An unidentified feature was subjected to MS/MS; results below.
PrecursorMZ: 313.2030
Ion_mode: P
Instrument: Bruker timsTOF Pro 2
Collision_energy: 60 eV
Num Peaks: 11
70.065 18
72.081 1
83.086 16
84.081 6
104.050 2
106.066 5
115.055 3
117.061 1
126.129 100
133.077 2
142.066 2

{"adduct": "[M+H]+", "formula": "C18H24N4O", "smiles": "CC1CCC(C)N1C(C)C(=O)Nc1c[nH]nc1-c1ccccc1"}
